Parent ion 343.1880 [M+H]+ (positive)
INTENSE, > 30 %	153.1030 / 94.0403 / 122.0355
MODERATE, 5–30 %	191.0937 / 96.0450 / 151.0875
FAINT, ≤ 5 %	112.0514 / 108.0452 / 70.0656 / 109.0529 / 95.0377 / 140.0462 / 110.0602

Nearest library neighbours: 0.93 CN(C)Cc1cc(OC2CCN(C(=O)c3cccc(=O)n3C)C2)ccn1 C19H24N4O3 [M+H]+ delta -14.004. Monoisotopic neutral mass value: 342.1804. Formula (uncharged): C17H22N6O2. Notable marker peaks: 70.0656 = pyrrolinium (proline/pyrrolidine immonium). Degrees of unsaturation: 10. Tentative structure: CN(C)Cc1cc(OC2CCN(C(=O)c3nccnc3N)C2)ccn1. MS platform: Bruker timsTOF Pro 2. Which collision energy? 40 eV. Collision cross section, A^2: 172.3.
